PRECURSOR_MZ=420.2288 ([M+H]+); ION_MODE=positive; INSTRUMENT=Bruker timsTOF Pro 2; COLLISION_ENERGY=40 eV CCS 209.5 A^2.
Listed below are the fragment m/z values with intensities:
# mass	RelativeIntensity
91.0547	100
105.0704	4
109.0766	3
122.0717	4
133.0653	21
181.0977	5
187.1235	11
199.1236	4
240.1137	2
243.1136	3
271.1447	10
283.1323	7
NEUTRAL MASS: 419.2209
PRECURSOR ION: C25H30N3O3+
FRAGMENTS: 271.1447 C16H19N2O2+, 199.1236 C13H15N2+, 187.1235 C12H15N2+, 181.0977 C9H13N2O2+, 133.0653 C9H9O+, 109.0766 C6H9N2+, 105.0704 C8H9+, 91.0547 C7H7+
DIAGNOSTIC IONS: 91.0547 = benzyl/tropylium
FORMULA: C25H29N3O3
RDBE: 13
GROUPS: ester, amide, benzene ring, pyrazole
NAME: ethyl 2-(1-benzyl-3,5-dimethyl-1H-pyrazol-4-yl)-2-[(2,3-dimethylphenyl)formamido]acetate
SMILES: CCOC(=O)C(NC(=O)c1cccc(C)c1C)c1c(C)nn(Cc2ccccc2)c1C
